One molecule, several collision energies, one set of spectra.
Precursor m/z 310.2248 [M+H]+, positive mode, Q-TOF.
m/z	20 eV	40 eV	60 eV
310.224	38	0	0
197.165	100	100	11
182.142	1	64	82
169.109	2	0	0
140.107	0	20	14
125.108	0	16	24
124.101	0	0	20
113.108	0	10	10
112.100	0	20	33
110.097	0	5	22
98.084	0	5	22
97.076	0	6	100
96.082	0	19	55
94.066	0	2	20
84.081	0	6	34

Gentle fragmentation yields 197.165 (C11H21N2O+) as the main ion, while stronger fragmentation makes 97.076 (C5H9N2+) the main ion.
Fragments: 197.165 C11H21N2O+, 182.142 C8H16N5+, 140.107 C8H14NO+, 125.108 C7H13N2+, 124.101 C7H12N2+, 113.108 C6H13N2+, 112.100 C6H12N2+, 110.097 C7H12N+
Formula: C15H27N5O2
Smiles: CC1CN(C2CCOCC2)CCN1Cc1nc(N(C)C)no1
